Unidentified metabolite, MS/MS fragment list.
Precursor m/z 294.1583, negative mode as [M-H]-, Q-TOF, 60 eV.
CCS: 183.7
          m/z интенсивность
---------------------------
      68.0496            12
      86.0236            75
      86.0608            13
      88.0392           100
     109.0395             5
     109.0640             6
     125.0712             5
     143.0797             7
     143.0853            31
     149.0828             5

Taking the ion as [M-H]-, the neutral mass is 294.1583 + 1.0073 = 295.1656 Da.
10 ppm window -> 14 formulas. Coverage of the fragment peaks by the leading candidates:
C10H22FN5O4 0.0 ppm, 96%
C13H21N5O3 +3.9 ppm, 100%
C8H19F2N9O -8.4 ppm, 98%
Result: C13H21N5O3 (+3.9 ppm, RDBE 6). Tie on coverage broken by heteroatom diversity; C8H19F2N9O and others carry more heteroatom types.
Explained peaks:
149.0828 C7H9N4-, loss of C6H11NO3
125.0712 C6H9N2O-, loss of C7H11N3O2
109.0395 C5H5N2O-, loss of C8H15N3O2
88.0392 C3H6NO2-, loss of C10H14N4O
86.0608 C4H8NO-, loss of C9H12N4O2
86.0236 C3H4NO2-, loss of C10H16N4O
68.0496 C4H6N-, loss of C9H14N4O3
These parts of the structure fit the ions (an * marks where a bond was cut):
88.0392 *OC(*)C(=O)NC
86.0236 *OC(*)C(=O)NC
Result: N4-(3-ethyl-1-methyl-1H-pyrazol-5-yl)-N2-methylmorpholine-2,4-dicarboxamide | C13H21N5O3 | CCc1cc(NC(=O)N2CCOC(C(=O)NC)C2)n(C)n1
